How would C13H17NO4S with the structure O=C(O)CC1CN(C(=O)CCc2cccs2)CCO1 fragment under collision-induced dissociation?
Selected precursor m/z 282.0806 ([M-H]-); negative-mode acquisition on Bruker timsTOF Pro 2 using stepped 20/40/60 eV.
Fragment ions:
82.9963: 11
109.0122: 2
111.0277: 7
144.0670: 11
155.0174: 100
198.0592: 4
282.0808: 29
